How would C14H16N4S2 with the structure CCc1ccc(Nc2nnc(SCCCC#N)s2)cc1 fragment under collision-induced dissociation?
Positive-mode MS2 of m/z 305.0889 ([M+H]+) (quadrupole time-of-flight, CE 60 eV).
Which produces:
S (30-100%): 148.022,131.061,106.065 [C7H8N+],105.070 [C8H9+],103.054 [C8H7+],93.070 [C7H9+],91.054 [C7H7+],79.054 [C6H7+],77.038 [C6H5+]
M (5-30%): 163.033,150.025,136.022,120.081 [C8H10N+],119.060,109.011,104.050 [C7H6N+]
CCS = 171.4
